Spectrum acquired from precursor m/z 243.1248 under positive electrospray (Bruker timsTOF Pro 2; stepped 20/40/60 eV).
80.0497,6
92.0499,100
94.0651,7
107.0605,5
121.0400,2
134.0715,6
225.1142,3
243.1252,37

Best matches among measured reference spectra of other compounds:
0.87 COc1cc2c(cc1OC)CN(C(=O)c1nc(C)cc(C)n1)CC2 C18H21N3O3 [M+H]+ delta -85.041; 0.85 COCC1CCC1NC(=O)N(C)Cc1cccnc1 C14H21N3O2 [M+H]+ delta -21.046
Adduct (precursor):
[M+H]+
Which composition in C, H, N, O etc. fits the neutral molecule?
C13H14N4O
What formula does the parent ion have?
C13H15N4O+
Top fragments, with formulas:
134.0715 C7H8N3+, 107.0605 C6H7N2+, 94.0651 C6H8N+, 92.0499 C6H6N+, 80.0497 C5H6N+
What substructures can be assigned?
amide, pyridine
Output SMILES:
Cc1cnc(C(=O)N(C)Cc2cccnc2)cn1
Proper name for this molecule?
N,5-dimethyl-N-[(pyridin-3-yl)methyl]pyrazine-2-carboxamide
